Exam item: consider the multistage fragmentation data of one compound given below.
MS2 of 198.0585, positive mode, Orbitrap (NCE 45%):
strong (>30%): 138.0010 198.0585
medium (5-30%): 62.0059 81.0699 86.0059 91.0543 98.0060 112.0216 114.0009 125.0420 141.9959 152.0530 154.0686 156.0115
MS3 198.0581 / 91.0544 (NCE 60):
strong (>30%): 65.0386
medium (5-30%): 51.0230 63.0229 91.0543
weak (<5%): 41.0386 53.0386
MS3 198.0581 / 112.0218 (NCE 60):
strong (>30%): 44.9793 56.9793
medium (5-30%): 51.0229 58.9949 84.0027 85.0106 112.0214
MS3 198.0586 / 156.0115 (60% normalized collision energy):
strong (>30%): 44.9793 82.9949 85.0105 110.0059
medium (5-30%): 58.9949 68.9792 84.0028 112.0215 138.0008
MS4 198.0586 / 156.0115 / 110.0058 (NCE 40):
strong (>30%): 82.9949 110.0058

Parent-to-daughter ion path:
C9H12NO2S+, minus C4H6O2 gives C5H6NS+
C9H12NO2S+, minus C3H6 gives C6H6NO2S+, minus CH2O2 gives C5H4NS+
Question: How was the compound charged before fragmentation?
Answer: [M+H]+
Question: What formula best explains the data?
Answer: C9H11NO2S
Question: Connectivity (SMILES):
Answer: C1CCCC1c1ncsc1C(=O)O
